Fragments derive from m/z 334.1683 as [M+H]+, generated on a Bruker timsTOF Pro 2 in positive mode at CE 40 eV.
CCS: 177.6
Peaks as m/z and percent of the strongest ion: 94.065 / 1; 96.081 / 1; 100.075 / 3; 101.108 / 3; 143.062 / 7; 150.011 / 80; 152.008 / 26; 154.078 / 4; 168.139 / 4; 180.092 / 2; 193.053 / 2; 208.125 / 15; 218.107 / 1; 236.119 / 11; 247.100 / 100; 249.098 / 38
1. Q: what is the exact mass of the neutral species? 333.1608
2. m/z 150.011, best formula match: C8H5ClN+
3. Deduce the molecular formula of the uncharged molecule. C18H24ClN3O
4. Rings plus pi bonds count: 8
5. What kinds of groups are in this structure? tertiary amine, nitrile, benzene ring, piperidine, morpholine, aryl chloride
6. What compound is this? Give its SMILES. N#Cc1cc(Cl)ccc1CN1CCC(CN2CCOCC2)CC1
7. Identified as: 5-chloro-2-({4-[(morpholin-4-yl)methyl]piperidin-1-yl}methyl)benzonitrile
